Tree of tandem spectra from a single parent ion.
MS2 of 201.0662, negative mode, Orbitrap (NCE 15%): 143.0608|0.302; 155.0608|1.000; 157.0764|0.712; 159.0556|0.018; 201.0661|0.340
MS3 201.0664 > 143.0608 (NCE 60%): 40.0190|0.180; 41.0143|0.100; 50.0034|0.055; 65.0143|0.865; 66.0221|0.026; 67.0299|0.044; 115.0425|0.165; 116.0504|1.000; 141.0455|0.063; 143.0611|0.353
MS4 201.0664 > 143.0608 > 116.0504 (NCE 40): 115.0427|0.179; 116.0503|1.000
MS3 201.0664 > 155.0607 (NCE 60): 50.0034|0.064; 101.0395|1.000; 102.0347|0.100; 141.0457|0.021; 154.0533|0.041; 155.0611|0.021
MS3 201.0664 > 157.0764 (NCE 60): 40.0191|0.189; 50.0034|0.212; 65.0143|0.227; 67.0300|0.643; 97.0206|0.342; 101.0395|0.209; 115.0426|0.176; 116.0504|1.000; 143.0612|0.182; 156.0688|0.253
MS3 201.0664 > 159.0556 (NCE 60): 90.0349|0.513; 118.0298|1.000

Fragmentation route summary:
C11H9N2O2- -(C2H2O2)-> C9H7N2- -(CHN)-> C8H6N-
C11H9N2O2- -(CH2O2)-> C10H7N2-
C11H9N2O2- -(CO2)-> C10H9N2-
C11H9N2O2- -(C2H2O)-> C9H7N2O-
Q: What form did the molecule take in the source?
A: [M-H]-
Q: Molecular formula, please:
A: C11H10N2O2
Q: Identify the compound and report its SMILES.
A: O=C(O)Cn1cncc1-c1ccccc1
